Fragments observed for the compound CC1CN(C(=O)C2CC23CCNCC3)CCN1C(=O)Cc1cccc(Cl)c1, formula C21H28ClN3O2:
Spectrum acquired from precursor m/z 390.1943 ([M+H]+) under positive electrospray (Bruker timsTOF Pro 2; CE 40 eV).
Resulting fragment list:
79.055 98
81.070 310
82.066 46
84.081 59
93.071 90
94.066 47
101.108 581
109.065 714
110.097 205
120.081 66
121.065 51
125.016 210
127.087 413
138.092 561
196.053 218
209.165 162
236.084 152
253.110 999
361.169 212
390.193 72
Collision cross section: 185.6
